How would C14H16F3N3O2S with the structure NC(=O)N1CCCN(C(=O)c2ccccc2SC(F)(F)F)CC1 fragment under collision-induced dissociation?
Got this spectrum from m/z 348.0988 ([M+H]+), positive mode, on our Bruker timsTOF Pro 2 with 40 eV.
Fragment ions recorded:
dominant at m/z 204.9935.
intermediate at m/z 135.9980	154.9967	176.9982	206.9904.
minor at m/z 331.0711.
CCS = 163.8
